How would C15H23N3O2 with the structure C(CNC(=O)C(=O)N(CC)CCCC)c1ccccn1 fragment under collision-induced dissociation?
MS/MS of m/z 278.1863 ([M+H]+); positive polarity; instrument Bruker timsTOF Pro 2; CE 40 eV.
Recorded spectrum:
high, > 30 %: 106.0656	149.0713
mid, 5–30 %: 78.0345
